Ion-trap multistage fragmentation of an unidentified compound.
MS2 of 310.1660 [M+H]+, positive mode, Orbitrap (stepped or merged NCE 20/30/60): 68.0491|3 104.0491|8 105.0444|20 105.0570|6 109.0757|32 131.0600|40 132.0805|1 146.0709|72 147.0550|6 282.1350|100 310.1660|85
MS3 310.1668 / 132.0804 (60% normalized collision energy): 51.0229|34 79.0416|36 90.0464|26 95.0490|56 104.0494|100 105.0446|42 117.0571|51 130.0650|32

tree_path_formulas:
C17H20N5O+, minus C8H10N4O gives C9H10N+
What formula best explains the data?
C17H19N5O
Translate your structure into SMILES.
Cc1nn(C)cc1Cc1nc(C2(c3ccncc3)CCC2)no1
